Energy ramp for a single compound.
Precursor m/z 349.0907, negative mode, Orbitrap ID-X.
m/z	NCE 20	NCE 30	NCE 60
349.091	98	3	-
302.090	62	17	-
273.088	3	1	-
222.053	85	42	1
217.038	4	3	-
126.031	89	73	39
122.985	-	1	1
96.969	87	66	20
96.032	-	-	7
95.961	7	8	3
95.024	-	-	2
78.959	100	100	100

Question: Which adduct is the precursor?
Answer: [M-H]-
Question: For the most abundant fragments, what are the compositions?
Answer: 302.090 C11H17N3O5P-; 222.053 C7H13NO5P-; 126.031 C4H4N3O2-; 96.969 H2O4P-; 78.959 O3P-
Question: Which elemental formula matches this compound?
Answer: C11H19N4O7P
Question: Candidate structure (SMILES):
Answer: Cc1ncc([N+](=O)[O-])n1CC(CN1CCOCC1)OP(=O)(O)O
Question: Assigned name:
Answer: Dextrorotation nimorazole phosphate ester
